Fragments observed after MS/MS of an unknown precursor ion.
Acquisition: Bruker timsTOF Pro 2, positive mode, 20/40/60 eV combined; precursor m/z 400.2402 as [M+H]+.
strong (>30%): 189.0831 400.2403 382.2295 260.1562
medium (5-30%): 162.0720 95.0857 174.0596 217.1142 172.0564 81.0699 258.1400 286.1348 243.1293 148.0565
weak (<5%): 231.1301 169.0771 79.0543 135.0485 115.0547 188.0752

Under [M+H]+, neutral M equals 400.2402 - 1.0073 = 399.2329 Da.
At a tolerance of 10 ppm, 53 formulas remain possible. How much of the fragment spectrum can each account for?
C14H32F2N7O2P +1.5 ppm, 78%
C17H38ClN3O3S +1.7 ppm, 75%
C23H30FN3O2 +1.8 ppm, 94%
C16H27F2N9O +5.7 ppm, 93%
C18H33N5O3S +6.3 ppm, 92%
Note: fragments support C23H30FN3O2 best. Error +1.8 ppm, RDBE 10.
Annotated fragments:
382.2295 C23H29FN3O+, loss of water (H2O)
260.1562 C15H19FN3+, loss of C8H12O2
189.0831 C11H10FN2+, loss of C12H21NO2
174.0596 C10H7FN2+, loss of C13H24NO2
95.0857 C7H11+, loss of C16H20FN3O2
Assign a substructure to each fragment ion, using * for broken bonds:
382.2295 *C1CCCCC1CC(=O)N1Cc2cnn(-c3ccc(F)cc3)c2CC(C)(C)C1
260.1562 *N1Cc2cnn(-c3ccc(F)cc3)c2CC(C)(C)C1
189.0831 *Cc1cnn(-c2ccc(F)cc2)c1C*
95.0857 *CC1CCCCC1*
Identified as CC1(C)Cc2c(cnn2-c2ccc(F)cc2)CN(C(=O)CC2CCCCC2O)C1 (molecular formula C23H30FN3O2).
